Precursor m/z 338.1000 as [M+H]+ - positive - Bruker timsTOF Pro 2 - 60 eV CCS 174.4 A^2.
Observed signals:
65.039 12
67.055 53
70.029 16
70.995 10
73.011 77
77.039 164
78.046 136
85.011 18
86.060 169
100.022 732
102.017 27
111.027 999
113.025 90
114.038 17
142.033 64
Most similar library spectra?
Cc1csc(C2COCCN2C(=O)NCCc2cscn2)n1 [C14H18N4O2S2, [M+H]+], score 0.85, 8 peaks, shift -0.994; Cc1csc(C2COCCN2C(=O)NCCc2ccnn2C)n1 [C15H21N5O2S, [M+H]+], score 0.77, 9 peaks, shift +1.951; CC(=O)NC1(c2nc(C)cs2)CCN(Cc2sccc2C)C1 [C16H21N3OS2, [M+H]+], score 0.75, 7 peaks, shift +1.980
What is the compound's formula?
C15H19N3O2S2
Give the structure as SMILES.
Cc1csc(C2COCCN2C(=O)NCc2ccc(C)s2)n1
